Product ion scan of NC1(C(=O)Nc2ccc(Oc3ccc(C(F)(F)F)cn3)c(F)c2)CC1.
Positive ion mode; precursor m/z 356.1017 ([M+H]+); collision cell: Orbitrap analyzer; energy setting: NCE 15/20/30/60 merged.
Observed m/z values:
56.049	81	C3H6N+
84.044	23	C4H6NO+
110.040	7	C6H5FN+
111.047	40	C6H6FN+
253.058	3	C12H8F3N2O+
273.065	100	C12H9F4N2O+
339.075	4	C16H11F4N2O2+
356.101	25	C16H14F4N3O2+
